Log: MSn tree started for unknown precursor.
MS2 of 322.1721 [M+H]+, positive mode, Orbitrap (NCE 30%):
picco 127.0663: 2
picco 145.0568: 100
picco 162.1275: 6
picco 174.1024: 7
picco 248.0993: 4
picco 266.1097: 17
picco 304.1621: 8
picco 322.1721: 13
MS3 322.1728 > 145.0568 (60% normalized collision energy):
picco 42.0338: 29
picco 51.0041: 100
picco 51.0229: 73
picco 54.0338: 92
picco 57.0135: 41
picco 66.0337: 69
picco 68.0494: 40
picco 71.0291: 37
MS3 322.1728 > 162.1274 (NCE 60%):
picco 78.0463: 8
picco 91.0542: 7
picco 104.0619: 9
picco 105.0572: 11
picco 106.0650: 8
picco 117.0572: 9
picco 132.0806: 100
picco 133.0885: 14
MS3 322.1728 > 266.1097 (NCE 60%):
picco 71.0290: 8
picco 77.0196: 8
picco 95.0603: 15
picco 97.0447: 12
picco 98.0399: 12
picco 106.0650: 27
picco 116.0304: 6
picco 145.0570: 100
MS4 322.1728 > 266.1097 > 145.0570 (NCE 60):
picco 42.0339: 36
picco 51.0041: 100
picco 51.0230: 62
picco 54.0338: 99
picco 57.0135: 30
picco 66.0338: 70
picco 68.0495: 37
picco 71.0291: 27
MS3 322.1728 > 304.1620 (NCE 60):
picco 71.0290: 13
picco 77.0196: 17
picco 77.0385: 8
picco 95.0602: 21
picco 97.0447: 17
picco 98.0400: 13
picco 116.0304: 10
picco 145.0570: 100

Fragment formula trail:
C17H22F2N3O+ -(C11H15NO)-> C6H7F2N2+
C17H22F2N3O+ -(C6H6F2N2O)-> C11H16N+
C17H22F2N3O+ -(C4H8)-> C13H14F2N3O+ -(C7H7NO)-> C6H7F2N2+
C17H22F2N3O+ -(H2O)-> C17H20F2N3+
So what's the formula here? C17H21F2N3O
SMILES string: CCC(C)c1ccc(NC(=O)Cn2nc(C(F)F)cc2C)cc1
